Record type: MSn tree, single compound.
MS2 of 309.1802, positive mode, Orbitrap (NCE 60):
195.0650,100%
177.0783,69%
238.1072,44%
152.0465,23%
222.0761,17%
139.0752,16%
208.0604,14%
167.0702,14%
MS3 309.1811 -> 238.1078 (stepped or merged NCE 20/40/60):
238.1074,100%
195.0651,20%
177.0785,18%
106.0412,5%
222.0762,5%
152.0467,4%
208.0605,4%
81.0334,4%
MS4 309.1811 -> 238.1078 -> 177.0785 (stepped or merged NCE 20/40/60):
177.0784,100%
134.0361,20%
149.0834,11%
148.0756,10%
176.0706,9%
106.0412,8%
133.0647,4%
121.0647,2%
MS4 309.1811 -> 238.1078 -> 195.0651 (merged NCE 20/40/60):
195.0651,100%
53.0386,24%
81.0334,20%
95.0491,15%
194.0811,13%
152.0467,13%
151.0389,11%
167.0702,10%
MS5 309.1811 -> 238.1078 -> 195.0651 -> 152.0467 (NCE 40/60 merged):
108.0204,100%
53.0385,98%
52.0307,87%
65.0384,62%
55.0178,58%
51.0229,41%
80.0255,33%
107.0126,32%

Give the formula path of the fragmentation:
C16H25N2O4+ -(C4H9N)-> C12H16NO4+ -(C2H5O2)-> C10H11NO2+
C16H25N2O4+ -(C4H9N)-> C12H16NO4+ -(C2H5N)-> C10H11O4+ -(C2H3O)-> C8H8O3+
{"adduct": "[M+H]+", "formula": "C16H24N2O4", "smiles": "COc1cc(C(=O)NCCN2CCCC2)cc(OC)c1OC"}
